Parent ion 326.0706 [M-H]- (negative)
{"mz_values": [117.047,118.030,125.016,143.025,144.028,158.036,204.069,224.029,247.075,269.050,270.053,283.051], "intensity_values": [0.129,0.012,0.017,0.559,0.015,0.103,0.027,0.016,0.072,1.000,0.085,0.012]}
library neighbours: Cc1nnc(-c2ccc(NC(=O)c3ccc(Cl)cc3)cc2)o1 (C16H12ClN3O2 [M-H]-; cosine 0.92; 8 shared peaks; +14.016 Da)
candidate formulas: C17H14ClN3O2 (+1.3 ppm), C8H18F4N3O2PS (-4.5 ppm), C13H20Cl2FNO3 (-7.8 ppm), C7H17F4N5OS2 (-9.7 ppm); 72 CHNOPSFCl formulas within 10 ppm
formula: C17H14ClN3O2
fragments: 158.036 C8H4N3O-; 143.025 C8H3N2O-; 117.047 C7H5N2-
name: 3-chloro-2-methyl-N-[4-(5-methyl-1,3,4-oxadiazol-2-yl)phenyl]benzamide
smiles: Cc1nnc(-c2ccc(NC(=O)c3cccc(Cl)c3C)cc2)o1
instrument: Bruker timsTOF Pro 2
collision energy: 40 eV
ccs: 182.3
